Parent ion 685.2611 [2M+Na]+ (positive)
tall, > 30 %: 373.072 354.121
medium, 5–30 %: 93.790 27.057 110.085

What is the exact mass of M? 331.1354. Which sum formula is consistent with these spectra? C17H21N3O2S. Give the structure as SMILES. Cc1ncc(S(=O)(=O)N2CCCC3(CC=CCC3)C2)cc1C#N. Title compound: 5-{2-azaspiro[5.5]undec-8-ene-2-sulfonyl}-2-methylpyridine-3-carbonitrile. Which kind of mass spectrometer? Bruker timsTOF Pro 2. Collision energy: 20 eV. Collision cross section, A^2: 295.0.
